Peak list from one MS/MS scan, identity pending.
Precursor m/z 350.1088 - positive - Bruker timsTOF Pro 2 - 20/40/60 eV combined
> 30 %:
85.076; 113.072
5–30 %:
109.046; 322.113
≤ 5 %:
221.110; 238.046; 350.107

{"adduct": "[M+H]+", "precursor_ion": "C15H17FN5O2S+", "fragments": "322.113 C14H17FN5OS+; 113.072 C5H9N2O+; 109.046 C7H6F+; 85.076 C4H9N2+", "diagnostic_ions": "109.046 = fluorobenzyl", "formula": "C15H16FN5O2S", "groups": "amide; lactam; tertiary amine; benzene ring; piperazine; aryl fluoride", "smiles": "O=C1CN(Cc2nnc(C(=O)NCc3ccc(F)cc3)s2)CCN1"}
